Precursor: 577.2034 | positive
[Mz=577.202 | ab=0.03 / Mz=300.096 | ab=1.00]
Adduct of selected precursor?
[2M+Na]+
Anyone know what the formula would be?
C13H15N3O4
Formula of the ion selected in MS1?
C26H30N6NaO8+
Which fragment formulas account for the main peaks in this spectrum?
300.096 C13H15N3NaO4+
MS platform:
Bruker timsTOF Pro 2
Which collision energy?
20 eV
Collision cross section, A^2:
247.1
